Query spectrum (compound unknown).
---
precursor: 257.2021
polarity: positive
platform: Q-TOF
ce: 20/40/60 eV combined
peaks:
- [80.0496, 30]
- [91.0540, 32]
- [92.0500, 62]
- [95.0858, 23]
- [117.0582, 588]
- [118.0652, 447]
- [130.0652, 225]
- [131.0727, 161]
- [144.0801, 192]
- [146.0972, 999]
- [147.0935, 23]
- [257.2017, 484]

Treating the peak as [M+H-H2O]+ leaves a neutral of 257.2021 + 17.0033 = 274.2054 Da.
How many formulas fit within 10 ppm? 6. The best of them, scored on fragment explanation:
C14H27FN2O2 -1.0 ppm, 24%
C15H31O2P -2.8 ppm, 2%
C17H26N2O +3.2 ppm, 100%
C16H31ClO -3.5 ppm, 2%
C14H30N2OS -9.1 ppm, 2%
The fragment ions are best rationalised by C17H26N2O (delta +3.2 ppm, RDBE 6).
Consistent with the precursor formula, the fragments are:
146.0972 C10H12N+, loss of C7H13N
144.0801 C10H10N+, loss of C7H15N
131.0727 C9H9N+, loss of C8H16N
130.0652 C9H8N+, loss of C8H17N
118.0652 C8H8N+, loss of C9H17N
117.0582 C8H7N+, loss of C9H18N
92.0500 C6H6N+, loss of C11H19N
91.0540 C7H7+, loss of C10H18N2
Parts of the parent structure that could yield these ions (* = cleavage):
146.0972 *C(c1ccccn1)C1CCC1
144.0801 *C(c1ccccn1)C1CCC1
92.0500 *C(*)c1ccccn1
We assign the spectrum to 1-({[cyclobutyl(pyridin-2-yl)methyl]amino}methyl)-2-methylcyclopentan-1-ol, formula C17H26N2O, SMILES CC1CCCC1(O)CNC(c1ccccn1)C1CCC1.
